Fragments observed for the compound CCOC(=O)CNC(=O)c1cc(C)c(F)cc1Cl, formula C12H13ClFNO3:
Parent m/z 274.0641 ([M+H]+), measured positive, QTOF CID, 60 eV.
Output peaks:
strong (>30%): 107.030 108.037 143.007
medium (5-30%): 83.029 116.990 171.000
CCS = 156.4
